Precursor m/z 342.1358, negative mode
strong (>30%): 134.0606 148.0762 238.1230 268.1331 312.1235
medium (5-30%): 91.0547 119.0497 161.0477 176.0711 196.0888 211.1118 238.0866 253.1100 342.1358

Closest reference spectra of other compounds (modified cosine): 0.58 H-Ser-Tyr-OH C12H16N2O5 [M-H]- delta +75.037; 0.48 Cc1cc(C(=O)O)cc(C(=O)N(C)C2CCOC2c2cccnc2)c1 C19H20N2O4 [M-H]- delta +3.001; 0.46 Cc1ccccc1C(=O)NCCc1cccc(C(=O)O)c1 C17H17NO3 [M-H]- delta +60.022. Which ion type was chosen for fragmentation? [M-H]-. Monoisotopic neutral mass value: 343.1420. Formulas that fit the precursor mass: C12H21N7O3S (+1.2 ppm), C10H23F2N7S2 (+1.8 ppm), C19H21NO5 (+3.2 ppm), C17H18FN5O2 (-4.0 ppm), C11H26ClN5O3S (-4.1 ppm); 25 CHNOPSFCl formulas within 5 ppm. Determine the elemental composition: C19H21NO5. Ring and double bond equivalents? 10. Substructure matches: carboxylic acid, amide, alcohol, methoxy, benzene ring. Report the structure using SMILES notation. COc1ccc(C(CO)N(C)C(=O)c2cc(C(=O)O)ccc2C)cc1. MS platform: Orbitrap ID-X. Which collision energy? NCE 30%.
